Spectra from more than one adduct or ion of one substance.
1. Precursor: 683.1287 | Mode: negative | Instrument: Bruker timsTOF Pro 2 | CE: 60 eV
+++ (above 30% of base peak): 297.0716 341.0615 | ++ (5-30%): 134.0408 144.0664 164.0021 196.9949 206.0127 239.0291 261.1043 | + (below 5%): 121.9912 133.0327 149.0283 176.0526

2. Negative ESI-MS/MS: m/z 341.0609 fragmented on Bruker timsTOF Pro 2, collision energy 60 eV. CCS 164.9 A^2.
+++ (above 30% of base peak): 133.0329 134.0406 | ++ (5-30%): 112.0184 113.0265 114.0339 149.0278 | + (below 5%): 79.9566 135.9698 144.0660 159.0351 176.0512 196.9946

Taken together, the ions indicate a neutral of 342.0680 from 683.1287 as [2M-H]-; 342.0682 from 341.0609 as [M-H]-.
formula: C14H15FN2O5S
fragments: from the [M-H]- precursor, 149.0278 C5H9O3S-, 134.0406 C8H5FN-, 114.0339 C8H4N-, 112.0184 C8H2N-
smiles: O=C(O)CC1COCCN1S(=O)(=O)c1c[nH]c2cccc(F)c12
